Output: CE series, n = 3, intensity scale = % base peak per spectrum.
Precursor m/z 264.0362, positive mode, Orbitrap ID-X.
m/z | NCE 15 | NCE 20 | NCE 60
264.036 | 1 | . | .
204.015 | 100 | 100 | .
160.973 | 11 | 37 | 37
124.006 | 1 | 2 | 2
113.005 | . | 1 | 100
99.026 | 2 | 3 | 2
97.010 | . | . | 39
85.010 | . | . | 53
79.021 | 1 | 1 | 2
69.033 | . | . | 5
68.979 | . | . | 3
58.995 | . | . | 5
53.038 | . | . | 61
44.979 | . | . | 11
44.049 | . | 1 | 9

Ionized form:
[M+H]+
MS2 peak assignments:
204.015 C7H10NO2S2+, 160.973 C5H5O2S2+, 97.010 C5H5S+, 85.010 C4H5S+
Which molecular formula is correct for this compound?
C9H13NO4S2
Predicted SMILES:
C(CN(C)S(=O)(=O)c1ccc(C)s1)C(=O)O
